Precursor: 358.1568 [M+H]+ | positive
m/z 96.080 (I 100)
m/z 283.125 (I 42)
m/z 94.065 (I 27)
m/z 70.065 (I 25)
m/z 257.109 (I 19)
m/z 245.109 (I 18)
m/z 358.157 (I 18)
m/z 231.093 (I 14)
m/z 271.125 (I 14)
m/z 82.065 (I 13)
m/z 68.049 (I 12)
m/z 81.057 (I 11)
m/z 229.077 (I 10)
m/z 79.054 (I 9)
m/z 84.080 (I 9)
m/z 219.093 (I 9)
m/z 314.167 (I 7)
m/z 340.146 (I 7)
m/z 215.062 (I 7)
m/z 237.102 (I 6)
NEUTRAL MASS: 357.1489
FORMULA: C19H20FN3O3
FRAGMENTS: 283.125 C17H16FN2O+; 96.080 C6H10N+; 94.065 C6H8N+
DIAGNOSTIC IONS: 70.065 = pyrrolinium (proline/pyrrolidine immonium)
NAME: Danofloxacin
SMILES: CN1CC2CC1CN2c1cc2c(cc1F)c(=O)c(C(=O)O)cn2C1CC1
INSTRUMENT: Orbitrap ID-X
COLLISION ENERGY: NCE 45
